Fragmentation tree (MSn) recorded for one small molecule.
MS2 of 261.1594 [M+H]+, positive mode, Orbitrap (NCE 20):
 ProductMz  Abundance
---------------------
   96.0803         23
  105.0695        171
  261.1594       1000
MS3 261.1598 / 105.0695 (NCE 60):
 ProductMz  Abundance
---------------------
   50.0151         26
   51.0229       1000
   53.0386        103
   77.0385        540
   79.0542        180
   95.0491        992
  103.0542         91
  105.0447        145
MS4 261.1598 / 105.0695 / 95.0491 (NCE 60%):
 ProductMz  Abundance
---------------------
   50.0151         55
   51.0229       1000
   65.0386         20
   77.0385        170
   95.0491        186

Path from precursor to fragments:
C15H21N2O2+, minus C7H12N2O2 gives C8H9+
FORMULA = C15H20N2O2
CLASS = Organoheterocyclic compounds / Azaspirodecane derivatives
SMILES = O=C1NCC2(CCN(CCc3ccccc3)CC2)O1
NAME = fenspiride
